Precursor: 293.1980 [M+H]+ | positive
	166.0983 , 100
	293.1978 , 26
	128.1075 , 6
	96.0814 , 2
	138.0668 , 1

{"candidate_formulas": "C15H24N4O2 (+2.7 ppm), C14H28O6 (+7.3 ppm), C8H21FN10O (+8.0 ppm), C12H28N4O2S (-8.8 ppm), C10H22F2N8 (-9.7 ppm); 11 CHNOPSFCl formulas within 10 ppm", "formula": "C15H24N4O2", "fragments": "166.0983 C8H12N3O+, 128.1075 C7H14NO+", "smiles": "CCn1nc(C)c(NC(=O)N2CC=C(COC)CC2)c1C", "instrument": "Bruker timsTOF Pro 2", "collision_energy": "20 eV", "ccs": "178.2"}
